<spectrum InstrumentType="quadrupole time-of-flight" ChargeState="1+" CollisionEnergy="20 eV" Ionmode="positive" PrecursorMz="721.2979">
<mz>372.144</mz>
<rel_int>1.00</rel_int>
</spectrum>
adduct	[2M+Na]+
formula	C19H19N5O2
precursor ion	C38H38N10NaO4+
fragments	372.144 C19H19N5NaO2+
rdbe	13
